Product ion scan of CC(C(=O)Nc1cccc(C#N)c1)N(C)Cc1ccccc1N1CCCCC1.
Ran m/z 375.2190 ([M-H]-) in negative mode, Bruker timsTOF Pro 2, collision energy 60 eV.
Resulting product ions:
117.0465 100 C7H5N2-
156.0329 14 C9H4N2O-
171.0572 41 C10H7N2O-
CCS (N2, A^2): 196.3
